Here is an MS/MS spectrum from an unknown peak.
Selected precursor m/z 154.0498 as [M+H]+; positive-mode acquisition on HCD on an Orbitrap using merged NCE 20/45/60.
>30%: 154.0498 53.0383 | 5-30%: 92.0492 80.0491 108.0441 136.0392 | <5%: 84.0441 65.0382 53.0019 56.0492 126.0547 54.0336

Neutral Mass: 153.0426
Precursor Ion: C7H8NO3+
Fragments: 136.0392 C7H6NO2+; 108.0441 C6H6NO+; 92.0492 C6H6N+; 80.0491 C5H6N+
Neutral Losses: H2O (water) to 136.0392; CH2O2 (formic acid (or H2O + CO)) to 108.0441
Formula: C7H7NO3
Rdbe: 5
Groups: carboxylic acid, pyridine
Smiles: Cc1c[nH]cc(C(=O)O)c1=O
Name: 4-hydroxy-5-methylpyridine-3-carboxylic acid
